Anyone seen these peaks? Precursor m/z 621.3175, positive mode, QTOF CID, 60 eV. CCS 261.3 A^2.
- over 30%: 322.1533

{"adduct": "[2M+Na]+", "formula": "C17H21N3O2", "fragments": "322.1533 C17H21N3NaO2+"}
